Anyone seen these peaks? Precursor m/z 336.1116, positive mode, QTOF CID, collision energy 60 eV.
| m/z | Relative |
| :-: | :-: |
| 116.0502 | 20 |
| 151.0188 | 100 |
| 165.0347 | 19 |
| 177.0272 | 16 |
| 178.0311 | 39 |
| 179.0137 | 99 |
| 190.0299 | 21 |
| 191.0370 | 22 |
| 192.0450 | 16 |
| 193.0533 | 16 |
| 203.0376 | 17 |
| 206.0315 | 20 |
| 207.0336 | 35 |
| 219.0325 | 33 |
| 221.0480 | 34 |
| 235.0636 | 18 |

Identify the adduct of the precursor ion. [M+H]+. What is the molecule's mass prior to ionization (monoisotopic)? 335.1037. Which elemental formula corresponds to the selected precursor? C16H19ClN3O3+. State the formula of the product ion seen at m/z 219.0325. C11H8ClN2O+. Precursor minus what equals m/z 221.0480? C5H9NO2. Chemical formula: C16H18ClN3O3. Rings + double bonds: 9. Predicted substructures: amide, methoxy, aniline nitrogen, benzene ring, pyridine, morpholine, aryl chloride. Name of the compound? 4-(3-chloro-6-methoxyquinolin-4-yl)-N-methylmorpholine-2-carboxamide. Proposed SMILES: CNC(=O)C1CN(c2c(Cl)cnc3ccc(OC)cc23)CCO1.
